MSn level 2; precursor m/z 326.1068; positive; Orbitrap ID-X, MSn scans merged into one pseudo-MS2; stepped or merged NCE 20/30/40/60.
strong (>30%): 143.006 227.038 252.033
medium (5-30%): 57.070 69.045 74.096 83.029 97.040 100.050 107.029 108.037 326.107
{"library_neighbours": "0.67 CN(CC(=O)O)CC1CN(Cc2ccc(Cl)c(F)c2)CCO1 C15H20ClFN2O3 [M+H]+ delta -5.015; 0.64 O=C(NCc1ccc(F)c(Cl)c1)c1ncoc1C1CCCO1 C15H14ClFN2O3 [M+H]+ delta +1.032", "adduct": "[M+H]+", "formula": "C15H17ClFN3O2", "fragments": "252.033 C11H8ClFN3O+; 227.038 C10H9ClFN2O+; 143.006 C7H5ClF+; 107.029 C7H4F+; 100.050 C3H6N3O+; 74.096 C4H12N+; 69.045 C3H5N2+; 57.070 C4H9+", "smiles": "CCCCNC(=O)Cc1noc(Cc2ccc(F)cc2Cl)n1"}
